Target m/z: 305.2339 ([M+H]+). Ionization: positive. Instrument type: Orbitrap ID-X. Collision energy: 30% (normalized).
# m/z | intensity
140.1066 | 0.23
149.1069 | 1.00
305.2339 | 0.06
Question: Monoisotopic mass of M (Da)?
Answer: 304.2263
Question: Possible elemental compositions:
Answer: C17H28N4O (+1.0 ppm), C14H29FN4O2 (-2.7 ppm), C15H33N2O2P (-4.4 ppm), C16H33ClN2O (-5.0 ppm); 5 CHNOPSFCl formulas within 5 ppm
Question: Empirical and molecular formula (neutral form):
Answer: C17H28N4O
Question: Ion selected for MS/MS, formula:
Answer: C17H29N4O+
Question: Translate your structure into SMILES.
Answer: Cc1nc(CNC(=O)C2CCN(C)C(C)C2)c2n1CCCC2
